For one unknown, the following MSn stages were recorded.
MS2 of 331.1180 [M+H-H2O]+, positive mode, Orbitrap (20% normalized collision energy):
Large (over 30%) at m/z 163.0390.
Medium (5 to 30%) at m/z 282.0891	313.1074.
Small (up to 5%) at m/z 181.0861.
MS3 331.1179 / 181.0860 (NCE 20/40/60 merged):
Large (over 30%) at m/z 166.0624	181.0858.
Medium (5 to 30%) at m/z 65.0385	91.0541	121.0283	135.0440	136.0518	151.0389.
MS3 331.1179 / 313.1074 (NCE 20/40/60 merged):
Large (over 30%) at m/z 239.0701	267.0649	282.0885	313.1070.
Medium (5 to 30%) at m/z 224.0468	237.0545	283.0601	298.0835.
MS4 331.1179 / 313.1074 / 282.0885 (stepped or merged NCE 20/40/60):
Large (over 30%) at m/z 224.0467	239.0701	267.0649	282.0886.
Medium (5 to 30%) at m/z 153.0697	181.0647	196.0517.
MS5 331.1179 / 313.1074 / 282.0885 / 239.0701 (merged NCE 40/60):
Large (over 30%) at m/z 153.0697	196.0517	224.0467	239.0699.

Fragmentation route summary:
C18H19O6+, minus C8H6O3 gives C10H13O3+
C18H19O6+, minus H2O gives C18H17O5+, minus CH3O gives C17H14O4+, minus C2H3O gives C15H11O3+
Question: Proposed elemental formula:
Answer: C18H20O7
Question: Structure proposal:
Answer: COc1c(OC)cc(C(O)c2cc3c(cc2CO)OCO3)cc1OC
